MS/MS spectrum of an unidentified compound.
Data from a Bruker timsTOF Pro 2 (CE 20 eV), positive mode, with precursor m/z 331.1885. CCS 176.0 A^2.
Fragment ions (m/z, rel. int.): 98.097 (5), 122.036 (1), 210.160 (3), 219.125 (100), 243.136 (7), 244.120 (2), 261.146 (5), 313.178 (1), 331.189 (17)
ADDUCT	[M+H]+
FRAGMENTS	261.146 C12H17N6O+, 243.136 C12H15N6+, 219.125 C11H15N4O+, 98.097 C6H12N+
FORMULA	C16H22N6O2
RDBE	9
GROUPS	amide; aniline nitrogen
SMILES	CC(C)c1nc(C2CCCCCN2C(=O)c2nccnc2N)no1
